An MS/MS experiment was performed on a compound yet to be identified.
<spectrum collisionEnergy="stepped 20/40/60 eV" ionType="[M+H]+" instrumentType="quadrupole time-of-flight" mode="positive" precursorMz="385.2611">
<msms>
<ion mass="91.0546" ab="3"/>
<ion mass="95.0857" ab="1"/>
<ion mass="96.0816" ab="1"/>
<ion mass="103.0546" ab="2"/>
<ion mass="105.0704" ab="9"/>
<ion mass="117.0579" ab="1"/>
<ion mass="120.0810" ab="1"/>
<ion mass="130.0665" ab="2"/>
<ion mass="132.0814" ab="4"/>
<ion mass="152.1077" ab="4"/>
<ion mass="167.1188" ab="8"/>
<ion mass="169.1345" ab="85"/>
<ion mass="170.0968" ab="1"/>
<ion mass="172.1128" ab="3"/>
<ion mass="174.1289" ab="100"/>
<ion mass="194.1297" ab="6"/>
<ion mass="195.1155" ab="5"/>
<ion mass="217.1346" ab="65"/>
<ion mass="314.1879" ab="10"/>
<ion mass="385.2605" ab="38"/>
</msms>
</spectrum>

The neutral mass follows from [M+H]+ as 385.2611 - 1.0073 = 384.2538 Da.
Only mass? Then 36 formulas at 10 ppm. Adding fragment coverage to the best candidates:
C19H33FN4O3 +0.4 ppm, 73%
C22H32N4O2 +3.4 ppm, 97%
C15H29FN10O +7.4 ppm, 94%
Rather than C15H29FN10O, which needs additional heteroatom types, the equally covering C22H32N4O2 is selected (+3.4 ppm, RDBE 9).
Given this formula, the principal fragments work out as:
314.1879 C18H24N3O2+, loss of pyrrolidine (C4H9N)
217.1346 C13H17N2O+, loss of C9H16N2O
174.1289 C12H16N+, loss of C10H17N3O2
169.1345 C9H17N2O+, loss of C13H16N2O
105.0704 C8H9+, loss of C14H24N4O2
Taken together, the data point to C1CCCN1CC(NC(=O)N1CCC2(CCN(C)C2=O)CC1)c1ccccc1 (C22H32N4O2).
